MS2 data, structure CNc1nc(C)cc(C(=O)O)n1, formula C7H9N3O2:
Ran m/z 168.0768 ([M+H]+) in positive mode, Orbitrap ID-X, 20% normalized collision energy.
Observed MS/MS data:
mz,intensity,formula
95.060,22,C5H7N2+
97.076,4,
122.071,100,C6H8N3+
124.087,6,C6H10N3+
140.082,4,C6H10N3O+
168.077,33,C7H10N3O2+
